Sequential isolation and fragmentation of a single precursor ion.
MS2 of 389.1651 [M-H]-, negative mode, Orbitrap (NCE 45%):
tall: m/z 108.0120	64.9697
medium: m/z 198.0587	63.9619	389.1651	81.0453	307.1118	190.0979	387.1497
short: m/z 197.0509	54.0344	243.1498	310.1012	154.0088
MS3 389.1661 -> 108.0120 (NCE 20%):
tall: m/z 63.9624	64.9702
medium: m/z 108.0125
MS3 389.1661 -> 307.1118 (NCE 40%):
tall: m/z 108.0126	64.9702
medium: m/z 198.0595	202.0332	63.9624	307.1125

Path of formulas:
C19H25N4O3S- -(C17H19N3O)-> C2H6NO2S-
C19H25N4O3S- -(C4H6N2)-> C15H19N2O3S-
1. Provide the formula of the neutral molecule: C19H26N4O3S
2. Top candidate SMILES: c1cnn(C)c1C1CCCCN1C(=O)c1cc(S(=O)(=O)NCC)ccc1C
